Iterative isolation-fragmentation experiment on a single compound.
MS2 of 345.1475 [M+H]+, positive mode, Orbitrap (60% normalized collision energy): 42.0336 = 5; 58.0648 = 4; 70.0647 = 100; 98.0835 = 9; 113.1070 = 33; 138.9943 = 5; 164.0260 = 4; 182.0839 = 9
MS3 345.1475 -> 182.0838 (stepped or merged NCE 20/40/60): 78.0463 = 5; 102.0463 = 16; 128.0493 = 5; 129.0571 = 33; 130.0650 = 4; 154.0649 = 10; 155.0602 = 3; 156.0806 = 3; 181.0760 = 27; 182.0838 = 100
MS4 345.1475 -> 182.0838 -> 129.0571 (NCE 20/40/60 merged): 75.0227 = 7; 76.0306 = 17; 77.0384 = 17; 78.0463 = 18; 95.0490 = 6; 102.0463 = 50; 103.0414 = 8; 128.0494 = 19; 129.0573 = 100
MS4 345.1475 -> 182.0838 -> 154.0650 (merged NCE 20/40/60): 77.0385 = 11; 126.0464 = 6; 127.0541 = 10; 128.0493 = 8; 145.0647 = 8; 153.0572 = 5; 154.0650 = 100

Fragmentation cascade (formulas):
C18H22ClN4O+ -(C6H12ClN2O)-> C12H10N2+ -(C3H3N)-> C9H7N+
C18H22ClN4O+ -(C6H12ClN2O)-> C12H10N2+ -(CH2N)-> C11H8N+
Which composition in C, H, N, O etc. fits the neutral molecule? C18H21ClN4O. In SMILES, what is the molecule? CN1CCN(CC(C#N)Cc2cc(-c3ccccc3Cl)on2)CC1.
